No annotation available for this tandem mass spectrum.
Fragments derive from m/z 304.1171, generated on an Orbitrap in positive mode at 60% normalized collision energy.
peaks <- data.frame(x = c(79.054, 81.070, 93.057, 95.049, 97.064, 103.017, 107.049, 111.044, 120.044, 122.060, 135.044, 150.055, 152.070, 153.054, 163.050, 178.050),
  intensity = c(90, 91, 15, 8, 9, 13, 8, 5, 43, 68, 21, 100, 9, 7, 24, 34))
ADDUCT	[M+H]+
NEUTRAL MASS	303.1107
PRECURSOR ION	C16H18NO5+
FRAGMENTS	150.055 C8H8NO2+; 81.070 C6H9+; 79.054 C6H7+
FORMULA	C16H17NO5
RDBE	9
GROUPS	carboxylic acid; ester; amide; methoxy; benzene ring
SMILES	COC(=O)c1ccc(NC(=O)C2CC=CCC2C(=O)O)cc1
